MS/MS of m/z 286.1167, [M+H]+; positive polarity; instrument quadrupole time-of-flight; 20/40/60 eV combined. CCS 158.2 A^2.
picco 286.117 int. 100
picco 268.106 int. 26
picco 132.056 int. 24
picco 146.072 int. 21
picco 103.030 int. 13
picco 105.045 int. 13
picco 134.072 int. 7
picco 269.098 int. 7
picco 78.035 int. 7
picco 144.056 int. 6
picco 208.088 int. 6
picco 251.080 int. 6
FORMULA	C13H14F3N3O
FRAGMENTS	268.106 C13H13F3N3+; 132.056 C7H6N3+; 105.045 C6H5N2+
SMILES	N#Cc1cccnc1N1CCCC(O)(C(F)(F)F)CC1
